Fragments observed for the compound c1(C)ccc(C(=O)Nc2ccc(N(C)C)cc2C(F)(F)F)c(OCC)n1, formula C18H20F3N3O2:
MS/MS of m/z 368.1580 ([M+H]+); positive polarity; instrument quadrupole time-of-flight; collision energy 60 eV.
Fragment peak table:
{80.0499 8 / 92.0499 5 / 108.0448 21 / 120.0448 4 / 136.0400 100 / 138.0559 5 / 164.0709 10 / 170.0653 4 / 190.0711 5}
Ion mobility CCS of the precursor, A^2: 190.7
